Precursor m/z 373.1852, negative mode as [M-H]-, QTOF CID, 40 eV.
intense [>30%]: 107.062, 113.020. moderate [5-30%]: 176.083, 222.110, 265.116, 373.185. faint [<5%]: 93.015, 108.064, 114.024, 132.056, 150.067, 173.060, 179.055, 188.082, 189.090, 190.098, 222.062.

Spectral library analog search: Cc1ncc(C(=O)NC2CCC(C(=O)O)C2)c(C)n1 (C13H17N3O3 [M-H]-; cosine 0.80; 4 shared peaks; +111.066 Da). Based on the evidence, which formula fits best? C20H24F2N4O. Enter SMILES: Cc1ncc(C(=O)NC2CCN(C(C)C)C2c2ccc(F)c(F)c2)c(C)n1.
